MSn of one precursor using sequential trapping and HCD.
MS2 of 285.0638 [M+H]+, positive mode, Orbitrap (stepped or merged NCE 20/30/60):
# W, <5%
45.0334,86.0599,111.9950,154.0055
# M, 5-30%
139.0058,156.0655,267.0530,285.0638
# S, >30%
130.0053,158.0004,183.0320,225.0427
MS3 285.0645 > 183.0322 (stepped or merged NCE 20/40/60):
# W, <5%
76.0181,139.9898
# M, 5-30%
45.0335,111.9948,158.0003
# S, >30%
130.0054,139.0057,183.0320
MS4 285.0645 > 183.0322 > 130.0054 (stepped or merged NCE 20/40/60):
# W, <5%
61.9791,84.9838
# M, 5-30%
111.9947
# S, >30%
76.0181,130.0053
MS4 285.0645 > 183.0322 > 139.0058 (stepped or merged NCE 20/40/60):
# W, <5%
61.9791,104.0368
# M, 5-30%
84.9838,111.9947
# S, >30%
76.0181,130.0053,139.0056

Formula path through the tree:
C12H14ClN2O4+ -(C4H6O3)-> C8H8ClN2O+ -(C3H3N)-> C5H5ClNO+
C12H14ClN2O4+ -(C4H6O3)-> C8H8ClN2O+ -(C2H4O)-> C6H4ClN2+
{"formula": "C12H13ClN2O4", "smiles": "C1COCC(CC(=O)O)N1C(=O)c1ccc(Cl)cn1"}
